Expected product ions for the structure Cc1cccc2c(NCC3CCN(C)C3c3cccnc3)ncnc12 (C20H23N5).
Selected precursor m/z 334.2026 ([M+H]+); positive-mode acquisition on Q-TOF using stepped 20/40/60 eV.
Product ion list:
96.0818; 5 | 116.0509; 4 | 117.0585; 12 | 120.0818; 13 |
130.0661; 14 | 132.0816; 12 | 143.0617; 10 | 144.0817; 2 |
145.0771; 25 | 157.0645; 15 | 160.0897; 4 | 161.1079; 8 |
163.1239; 7 | 172.0880; 50 | 173.1065; 38 | 175.1238; 8 |
303.1615; 2 | 334.2045; 100
